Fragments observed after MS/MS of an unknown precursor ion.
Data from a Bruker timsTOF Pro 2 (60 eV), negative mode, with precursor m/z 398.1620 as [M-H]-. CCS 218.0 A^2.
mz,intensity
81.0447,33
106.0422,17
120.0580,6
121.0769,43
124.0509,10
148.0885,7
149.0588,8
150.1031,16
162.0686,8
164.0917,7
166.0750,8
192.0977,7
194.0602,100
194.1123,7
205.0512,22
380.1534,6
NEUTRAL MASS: 399.1695
PRECURSOR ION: C23H20N5O2-
FRAGMENTS: 380.1534 C23H18N5O-; 162.0686 C8H8N3O-; 148.0885 C8H10N3-; 121.0769 C7H9N2-; 120.0580 C6H6N3-; 106.0422 C5H4N3-
NEUTRAL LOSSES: H2O (water) to 380.1534
FORMULA: C23H21N5O2
RDBE: 16
GROUPS: amide, nitrile, benzene ring, piperidine, pyrazole
SMILES: N#Cc1ccccc1-c1ccccc1C(=O)N1CCCC(c2n[nH]cc2C(N)=O)C1
NAME: 3-(1-{2'-cyano-[1,1'-biphenyl]-2-carbonyl}piperidin-3-yl)-1H-pyrazole-4-carboxamide
